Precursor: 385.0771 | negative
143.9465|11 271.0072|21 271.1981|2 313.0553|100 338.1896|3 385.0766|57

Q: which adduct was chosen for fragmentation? [M-H]-
Formula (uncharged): C16H23BrN2O4
Major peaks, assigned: 313.0553 C13H18BrN2O2-, 271.0072 C10H12BrN2O2-, 143.9465 C4H3BrN-
Can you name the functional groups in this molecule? carboxylic acid; amide; aryl bromide
Annotated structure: CC(C)n1cc(Br)cc1C(=O)N(CCC(=O)O)C1CCOCC1
Instrument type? Bruker timsTOF Pro 2
CE: 20 eV
Collision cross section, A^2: 191.6
